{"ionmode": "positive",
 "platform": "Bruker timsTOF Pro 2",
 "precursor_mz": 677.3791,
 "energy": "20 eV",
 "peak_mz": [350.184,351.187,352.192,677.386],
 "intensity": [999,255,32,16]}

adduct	[2M+Na]+
neutral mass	327.1947
formula	C19H25N3O2
